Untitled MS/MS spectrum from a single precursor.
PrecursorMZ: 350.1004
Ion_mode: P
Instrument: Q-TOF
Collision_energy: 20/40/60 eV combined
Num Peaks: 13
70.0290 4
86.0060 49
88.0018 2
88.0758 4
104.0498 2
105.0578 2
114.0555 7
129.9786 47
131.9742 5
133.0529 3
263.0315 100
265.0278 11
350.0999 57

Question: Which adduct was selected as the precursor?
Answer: [M+H]+
Question: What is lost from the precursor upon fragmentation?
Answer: C4H9NO (morpholine) to 263.0315
Question: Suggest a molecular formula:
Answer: C16H19N3O2S2
Question: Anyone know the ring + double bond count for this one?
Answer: 9
Question: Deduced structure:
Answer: Cc1csc(Sc2ccc(NC(=O)N3CCOCC3)c(C)c2)n1
Question: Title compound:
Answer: N-{2-methyl-4-[(4-methyl-1,3-thiazol-2-yl)sulfanyl]phenyl}morpholine-4-carboxamide
